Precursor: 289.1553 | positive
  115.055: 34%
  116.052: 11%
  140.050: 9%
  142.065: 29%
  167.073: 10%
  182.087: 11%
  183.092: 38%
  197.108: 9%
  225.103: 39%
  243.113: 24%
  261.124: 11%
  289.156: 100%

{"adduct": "[M+H]+", "formula": "C16H20N2O3", "fragments": "261.124 C14H17N2O3+, 243.113 C14H15N2O2+, 225.103 C14H13N2O+, 183.092 C12H11N2+, 142.065 C10H8N+", "smiles": "CCOC(=O)c1c(NCC(C)O)nc2ccccc2c1C", "instrument": "Bruker timsTOF Pro 2", "collision_energy": "stepped 20/40/60 eV", "ccs": "166.7"}
